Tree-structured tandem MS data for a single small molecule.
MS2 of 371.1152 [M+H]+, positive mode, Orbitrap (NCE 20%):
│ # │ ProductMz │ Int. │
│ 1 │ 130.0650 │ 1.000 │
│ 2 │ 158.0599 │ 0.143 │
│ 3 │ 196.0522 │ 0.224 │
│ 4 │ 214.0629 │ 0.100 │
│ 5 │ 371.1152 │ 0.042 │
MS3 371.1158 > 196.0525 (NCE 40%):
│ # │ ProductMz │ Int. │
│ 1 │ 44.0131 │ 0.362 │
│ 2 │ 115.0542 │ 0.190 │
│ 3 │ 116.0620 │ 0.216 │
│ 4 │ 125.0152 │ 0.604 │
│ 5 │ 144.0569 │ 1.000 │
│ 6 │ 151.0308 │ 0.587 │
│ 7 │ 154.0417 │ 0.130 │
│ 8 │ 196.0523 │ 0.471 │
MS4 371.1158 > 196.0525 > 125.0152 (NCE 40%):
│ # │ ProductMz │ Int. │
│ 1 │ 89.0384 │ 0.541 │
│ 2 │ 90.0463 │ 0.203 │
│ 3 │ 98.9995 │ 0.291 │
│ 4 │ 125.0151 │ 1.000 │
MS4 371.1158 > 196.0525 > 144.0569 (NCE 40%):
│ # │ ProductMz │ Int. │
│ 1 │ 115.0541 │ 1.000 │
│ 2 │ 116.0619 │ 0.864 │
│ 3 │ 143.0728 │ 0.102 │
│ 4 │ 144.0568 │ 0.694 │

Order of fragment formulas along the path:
C20H20ClN2O3+ -(C10H9NO2)-> C10H11ClNO+ -(C3H5NO)-> C7H6Cl+
What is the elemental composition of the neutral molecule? C20H19ClN2O3
Any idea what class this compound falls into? Carboxylic acids and derivatives / Amino acids, peptides, and analogues
Structure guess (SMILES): O=C(O)CC(CNC(=O)Cc1c[nH]c2ccccc12)c1ccc(Cl)cc1
